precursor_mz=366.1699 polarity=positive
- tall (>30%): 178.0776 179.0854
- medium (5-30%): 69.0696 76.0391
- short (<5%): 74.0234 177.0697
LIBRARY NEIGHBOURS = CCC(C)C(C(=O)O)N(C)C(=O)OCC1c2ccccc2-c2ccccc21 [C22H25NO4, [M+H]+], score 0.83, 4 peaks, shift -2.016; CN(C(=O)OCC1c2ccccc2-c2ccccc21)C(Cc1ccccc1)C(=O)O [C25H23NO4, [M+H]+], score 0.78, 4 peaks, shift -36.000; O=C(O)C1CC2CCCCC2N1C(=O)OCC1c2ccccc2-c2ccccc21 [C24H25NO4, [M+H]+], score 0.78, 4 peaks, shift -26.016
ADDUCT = [M+H]+
CANDIDATE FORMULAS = C22H23NO4 (-0.2 ppm), C14H27N3O6S (+1.6 ppm), C9H22F3N7O5 (-2.3 ppm); 33 CHNOPSFCl formulas within 5 ppm
FORMULA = C22H23NO4
FRAGMENTS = 179.0854 C14H11+, 178.0776 C14H10+, 69.0696 C5H9+
SMILES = O=C(O)CN(C(=O)OCC1c2ccccc2-c2ccccc21)C1CCCC1
NAME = N-Fmoc-N-cyclopentylglycine
INSTRUMENT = Orbitrap ID-X
COLLISION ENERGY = NCE 60
